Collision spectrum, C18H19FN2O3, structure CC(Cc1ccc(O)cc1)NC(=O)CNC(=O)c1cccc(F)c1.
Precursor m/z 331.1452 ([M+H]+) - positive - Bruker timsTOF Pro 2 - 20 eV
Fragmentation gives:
107.050 11
123.024 10
135.081 100
152.051 19
152.108 43
180.047 19
